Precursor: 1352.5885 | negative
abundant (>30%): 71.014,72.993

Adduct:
[M]-
Molecular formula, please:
C62H96O32
Which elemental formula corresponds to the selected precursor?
C62H96O32-
What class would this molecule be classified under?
Lipids and lipid-like molecules > Prenol lipids > Terpene glycosides
SMILES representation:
C1(O)C(O)C(CO)OC(OC2C(O)C(C)OC(OC3C(OC(=O)C45CCC6(C)C(=CCC7C8(C)CC(O)C(OC9OC(C(=O)O)C(O)C(O)C9O)C(C)(C(=O)O)C8CCC76C)C4CC(C)(C)CC5O)OC(C)C(OC(C)=O)C3OC3OC(CO)C(O)C(O)C3O)C2O)C1O
Instrument:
Orbitrap ID-X
Energy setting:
NCE 60
